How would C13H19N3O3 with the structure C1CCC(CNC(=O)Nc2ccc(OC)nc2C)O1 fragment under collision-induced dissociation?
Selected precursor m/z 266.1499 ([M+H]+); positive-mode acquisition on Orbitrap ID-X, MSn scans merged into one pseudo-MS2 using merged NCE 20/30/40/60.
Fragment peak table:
mzs: [51.0229,63.0229,67.0416,78.0337,79.0290,85.0646,94.0525,102.0912,105.0446,121.0395,122.0474,124.0630,133.0395,139.0866,150.0423,151.0501,163.0389,165.0658,266.1498]
intensities: [0.032,0.025,0.037,0.230,0.021,0.026,0.076,0.081,0.144,0.190,0.145,0.037,0.025,0.022,0.342,0.130,0.051,1.000,0.245]
